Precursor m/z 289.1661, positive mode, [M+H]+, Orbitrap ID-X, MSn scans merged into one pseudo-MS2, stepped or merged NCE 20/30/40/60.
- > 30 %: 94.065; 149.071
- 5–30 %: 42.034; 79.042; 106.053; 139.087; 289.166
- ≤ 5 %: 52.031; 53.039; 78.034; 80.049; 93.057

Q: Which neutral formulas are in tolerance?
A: C7H22ClFN8O (-0.3 ppm), C15H20N4O2 (+0.7 ppm), C8H20N10S (-1.7 ppm), C10H21ClN8 (+3.7 ppm); 8 CHNOPSFCl formulas within 5 ppm
Q: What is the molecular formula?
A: C15H20N4O2
Q: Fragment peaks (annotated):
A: 149.071 C8H9N2O+, 94.065 C6H8N+, 79.042 C5H5N+
Q: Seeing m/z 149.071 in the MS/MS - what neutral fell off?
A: C7H12N2O
Q: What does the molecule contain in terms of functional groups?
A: amide; lactam; pyridine; piperazine
Q: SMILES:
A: C1CC1N1CCN(C(=O)c2ccc(N(C)C)nc2)CC1=O
